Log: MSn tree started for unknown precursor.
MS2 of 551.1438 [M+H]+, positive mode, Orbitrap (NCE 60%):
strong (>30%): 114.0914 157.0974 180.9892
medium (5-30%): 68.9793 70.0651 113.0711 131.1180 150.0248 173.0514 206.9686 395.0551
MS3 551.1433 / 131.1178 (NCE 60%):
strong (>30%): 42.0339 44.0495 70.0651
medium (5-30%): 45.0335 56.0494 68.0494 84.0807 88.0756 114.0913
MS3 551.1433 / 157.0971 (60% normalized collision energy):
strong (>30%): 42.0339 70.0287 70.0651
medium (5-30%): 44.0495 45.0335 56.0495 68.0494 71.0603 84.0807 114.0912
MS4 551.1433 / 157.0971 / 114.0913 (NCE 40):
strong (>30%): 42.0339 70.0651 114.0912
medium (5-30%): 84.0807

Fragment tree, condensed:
C25H24FN8O2S2+, minus C19H9FN6OS2 gives C6H15N2O+
C25H24FN8O2S2+, minus C18H11FN6S2 gives C7H13N2O2+, minus CHNO gives C6H12NO+
Question: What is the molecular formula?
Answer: C25H23FN8O2S2
Question: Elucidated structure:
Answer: c1cc(F)ccc1-c1ccc2nnc(Sc3ccc4nc(NC(=O)NCCN5CCOCC5)sc4c3)n2n1
